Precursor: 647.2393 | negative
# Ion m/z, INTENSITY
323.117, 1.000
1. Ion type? [2M-H]-
2. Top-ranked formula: C16H21ClN2O3
3. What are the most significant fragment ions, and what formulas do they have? 323.117 C16H20ClN2O3-
4. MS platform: Bruker timsTOF Pro 2
5. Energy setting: 20 eV
6. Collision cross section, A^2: 245.6
